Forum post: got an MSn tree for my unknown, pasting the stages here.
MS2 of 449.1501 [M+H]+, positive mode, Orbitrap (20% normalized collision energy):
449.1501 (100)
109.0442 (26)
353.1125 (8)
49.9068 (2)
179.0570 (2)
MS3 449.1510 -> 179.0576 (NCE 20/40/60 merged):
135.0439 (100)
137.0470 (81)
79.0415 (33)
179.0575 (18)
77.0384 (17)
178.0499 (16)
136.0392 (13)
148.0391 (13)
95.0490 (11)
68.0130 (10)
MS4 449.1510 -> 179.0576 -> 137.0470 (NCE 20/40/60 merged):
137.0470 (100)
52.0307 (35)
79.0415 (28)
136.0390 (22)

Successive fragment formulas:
C25H22FN2O5+ -(C16H13FNO2)-> C9H9NO3+ -(C2H2O)-> C7H7NO2+
Q: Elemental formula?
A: C25H21FN2O5
Q: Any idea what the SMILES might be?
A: c1(OCC(=O)Nc2ccc3c(c2)OCO3)cccc2c1CCN(Cc1ccc(F)cc1)C2=O
